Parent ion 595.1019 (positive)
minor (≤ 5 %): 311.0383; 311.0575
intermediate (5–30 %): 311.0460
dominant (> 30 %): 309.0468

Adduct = [2M+Na]+
Formula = C15H11FN2OS
Precursor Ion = C30H22F2N4NaO2S2+
Fragments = 309.0468 C15H11FN2NaOS+
Instrument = Bruker timsTOF Pro 2
Collision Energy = 20/40/60 eV combined
Ccs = 216.5
